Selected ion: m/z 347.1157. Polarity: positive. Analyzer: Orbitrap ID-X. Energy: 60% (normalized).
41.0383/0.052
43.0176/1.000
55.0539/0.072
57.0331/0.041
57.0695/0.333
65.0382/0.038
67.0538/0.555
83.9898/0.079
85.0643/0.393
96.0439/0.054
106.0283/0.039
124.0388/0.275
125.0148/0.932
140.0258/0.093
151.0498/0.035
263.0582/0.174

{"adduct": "[M+H]+", "neutral_mass": "346.1084", "formula": "C18H19ClN2O3", "precursor_ion": "C18H20ClN2O3+", "smiles": "O=C(NCc1ccc(Cl)cc1)c1ccc(OCC2CCCO2)nc1"}
